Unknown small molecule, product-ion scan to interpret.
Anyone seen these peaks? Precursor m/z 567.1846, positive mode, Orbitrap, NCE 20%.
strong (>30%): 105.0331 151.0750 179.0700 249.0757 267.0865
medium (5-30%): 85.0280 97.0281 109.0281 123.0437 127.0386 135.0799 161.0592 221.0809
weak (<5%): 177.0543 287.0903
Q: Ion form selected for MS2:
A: [M+H-H2O]+
Q: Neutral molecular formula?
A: C30H32O12
Q: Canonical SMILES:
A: CC12CC3(O)OC(O1)C1(COC(=O)c4ccccc4)C3CC21OC1OC(COC(=O)c2ccccc2)C(O)C(O)C1O
Q: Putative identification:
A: Benzoylpaeoniflorin
